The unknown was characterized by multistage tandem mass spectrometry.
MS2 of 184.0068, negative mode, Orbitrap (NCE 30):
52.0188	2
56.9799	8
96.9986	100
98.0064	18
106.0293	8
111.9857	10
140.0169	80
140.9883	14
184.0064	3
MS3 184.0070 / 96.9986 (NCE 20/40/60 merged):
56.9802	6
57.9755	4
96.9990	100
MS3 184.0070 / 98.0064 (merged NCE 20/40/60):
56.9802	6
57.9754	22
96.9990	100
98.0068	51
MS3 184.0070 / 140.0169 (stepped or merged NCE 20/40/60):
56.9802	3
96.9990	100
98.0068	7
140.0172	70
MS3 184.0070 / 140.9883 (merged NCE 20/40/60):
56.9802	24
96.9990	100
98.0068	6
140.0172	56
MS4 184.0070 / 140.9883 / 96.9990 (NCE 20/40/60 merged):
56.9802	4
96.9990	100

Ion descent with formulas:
C7H6NO3S-, minus C3H3O3 gives C4H3NS-
C7H6NO3S-, minus C3H2O3 gives C4H4NS-
C7H6NO3S-, minus CO2 gives C6H6NOS-
C7H6NO3S-, minus C2H3O gives C5H3NO2S-, minus CO2 gives C4H3NS-
Which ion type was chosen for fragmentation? [M-H]-
Molecular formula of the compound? C7H7NO3S
Compound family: Organic nitrogen compounds > Organonitrogen compounds > N-arylamides
Molecular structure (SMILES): CC(=O)Nc1ccc(C(=O)O)s1
